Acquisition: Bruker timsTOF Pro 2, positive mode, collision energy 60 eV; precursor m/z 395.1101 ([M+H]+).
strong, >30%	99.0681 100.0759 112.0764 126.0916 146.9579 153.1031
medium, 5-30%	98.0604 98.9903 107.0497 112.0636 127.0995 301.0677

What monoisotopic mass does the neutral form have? 394.1021
Possible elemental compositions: C18H22N2O4S2 (+1.8 ppm), C12H18F4N2O8 (+7.3 ppm), C14H24FN4O2PS2 (-8.7 ppm); 188 CHNOPSFCl formulas within 10 ppm
Anyone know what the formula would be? C18H22N2O4S2
Give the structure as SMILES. O=C(CCCOc1ccccc1)N1CCN(S(=O)(=O)c2cccs2)CC1
